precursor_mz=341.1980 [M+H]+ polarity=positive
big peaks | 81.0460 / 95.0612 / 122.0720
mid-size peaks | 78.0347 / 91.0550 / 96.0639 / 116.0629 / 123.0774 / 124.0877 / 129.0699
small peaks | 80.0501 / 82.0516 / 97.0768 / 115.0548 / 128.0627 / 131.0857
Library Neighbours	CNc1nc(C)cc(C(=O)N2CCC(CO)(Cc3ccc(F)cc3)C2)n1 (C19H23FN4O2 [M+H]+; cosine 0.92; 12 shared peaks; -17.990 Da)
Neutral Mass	340.1899
Formula	C19H24N4O2
Precursor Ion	C19H25N4O2+
Fragments	124.0877 C6H10N3+; 122.0720 C6H8N3+; 116.0629 C9H8+; 95.0612 C5H7N2+; 91.0550 C7H7+
Diagnostic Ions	91.0550 = benzyl/tropylium
Name	N,4-dimethyl-6-[2-(2-phenylethyl)morpholine-4-carbonyl]pyrimidin-2-amine
Smiles	CNc1nc(C)cc(C(=O)N2CCOC(CCc3ccccc3)C2)n1
Instrument	Bruker timsTOF Pro 2
Collision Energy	60 eV
Ccs	181.1
